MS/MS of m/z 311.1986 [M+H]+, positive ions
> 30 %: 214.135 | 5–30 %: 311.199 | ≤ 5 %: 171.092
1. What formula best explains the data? C17H22N6
2. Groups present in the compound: tertiary amine; nitrile; benzene ring; piperazine
3. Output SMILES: Cc1nnc(CN2CCN(Cc3ccc(C#N)cc3)CC2)n1C
4. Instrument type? Bruker timsTOF Pro 2
5. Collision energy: 20 eV
6. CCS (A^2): 177.8
